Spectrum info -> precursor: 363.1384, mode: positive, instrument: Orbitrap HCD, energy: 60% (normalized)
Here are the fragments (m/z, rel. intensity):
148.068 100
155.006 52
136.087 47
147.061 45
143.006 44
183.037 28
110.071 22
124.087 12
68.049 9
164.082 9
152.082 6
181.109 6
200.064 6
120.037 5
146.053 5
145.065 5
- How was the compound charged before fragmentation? [M+H]+
- What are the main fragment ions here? 155.006 C8H5ClF+, 148.068 C10H9F+, 147.061 C10H8F+, 143.006 C7H5ClF+, 136.087 C7H10N3+
- Fragment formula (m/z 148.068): C10H9F+
- Neutral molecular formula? C18H20ClFN4O
- Rings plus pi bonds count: 10
- Structure, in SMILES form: Cc1nnc2n1CC(C(=O)NCC1(c3ccc(F)cc3Cl)CC1)CC2
